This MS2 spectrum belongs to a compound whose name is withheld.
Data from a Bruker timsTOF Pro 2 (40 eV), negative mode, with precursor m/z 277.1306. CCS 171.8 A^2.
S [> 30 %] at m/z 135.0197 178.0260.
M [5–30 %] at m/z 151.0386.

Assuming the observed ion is [M-H]-, M is 277.1306 + 1.0073 = 278.1379 Da.
Against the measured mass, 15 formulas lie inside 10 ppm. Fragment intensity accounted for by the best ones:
C13H18N4O3 -0.1 ppm, 100%
C11H20F2N4S +0.7 ppm, 73%
C8H19ClN8O +3.0 ppm, 100%
C8H18F4N4O2 +4.6 ppm, 68%
C11H23N2O4P -6.0 ppm, 68%
Parsimony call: C13H18N4O3 (-0.1 ppm, RDBE 7) beats C8H19ClN8O, which covers the fragments equally but needs more heteroatom kinds.
How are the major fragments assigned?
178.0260 C7H4N3O3-, loss of C6H13N
135.0197 C6H3N2O2-, loss of C7H14N2O
We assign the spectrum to 2-methoxy-5-(piperidine-4-amido)pyridine-3-carboxamide, formula C13H18N4O3, SMILES O(C)c1ncc(NC(=O)C2CCNCC2)cc1C(N)=O.
